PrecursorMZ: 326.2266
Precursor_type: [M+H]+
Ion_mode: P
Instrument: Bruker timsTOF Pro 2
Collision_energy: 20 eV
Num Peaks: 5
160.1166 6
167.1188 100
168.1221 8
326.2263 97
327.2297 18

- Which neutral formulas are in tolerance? C17H31N3OS (+1.7 ppm), C14H32FN3O2S (-1.9 ppm), C19H32ClNO (+6.4 ppm); 13 CHNOPSFCl formulas within 10 ppm
- Formula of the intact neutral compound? C17H31N3OS
- Which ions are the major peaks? 167.1188 C9H15N2O+; 160.1166 C8H18NS+
- Functional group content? tertiary amine; urea; thioether; pyrrolidine
- Suggested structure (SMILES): CCC1(CC)CN(C(=O)NCC2CCN(C3CC3)C2)CCS1
